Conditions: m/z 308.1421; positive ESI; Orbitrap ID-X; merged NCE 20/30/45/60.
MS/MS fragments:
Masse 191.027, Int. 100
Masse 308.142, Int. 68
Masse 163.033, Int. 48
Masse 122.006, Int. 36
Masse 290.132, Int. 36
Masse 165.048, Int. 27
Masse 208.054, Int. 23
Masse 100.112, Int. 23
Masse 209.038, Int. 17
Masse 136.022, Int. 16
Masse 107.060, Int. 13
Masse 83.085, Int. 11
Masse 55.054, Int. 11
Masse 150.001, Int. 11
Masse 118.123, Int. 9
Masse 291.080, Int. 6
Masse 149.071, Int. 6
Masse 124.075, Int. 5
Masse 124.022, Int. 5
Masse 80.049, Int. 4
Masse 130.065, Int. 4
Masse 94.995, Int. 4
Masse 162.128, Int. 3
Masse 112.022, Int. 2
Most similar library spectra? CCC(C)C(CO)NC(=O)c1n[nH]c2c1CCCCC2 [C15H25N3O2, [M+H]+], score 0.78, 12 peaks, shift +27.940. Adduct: [M+H]+. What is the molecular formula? C15H21N3O2S. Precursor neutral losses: H2O (water) to 290.132. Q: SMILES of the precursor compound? Cc1nc(-c2c[nH]c(C(=O)NC(C)(C)C(C)(C)O)c2)cs1.
